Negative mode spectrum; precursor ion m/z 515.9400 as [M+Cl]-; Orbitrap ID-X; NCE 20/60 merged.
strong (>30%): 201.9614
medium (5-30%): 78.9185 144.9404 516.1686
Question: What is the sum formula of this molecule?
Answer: C18H14BrCl2N5O2
Question: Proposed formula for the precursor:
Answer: C18H14BrCl3N5O2-
Question: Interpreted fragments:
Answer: 144.9404 C3H2BrN2-; 78.9185 Br-
Question: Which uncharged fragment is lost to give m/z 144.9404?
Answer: C15H12Cl3N3O2
Question: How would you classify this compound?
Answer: Pyrazolylpyridines
Question: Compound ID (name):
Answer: Chlorantraniliprole
Question: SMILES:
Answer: CNC(=O)c1cc(Cl)cc(C)c1NC(=O)c1cc(Br)nn1-c1ncccc1Cl
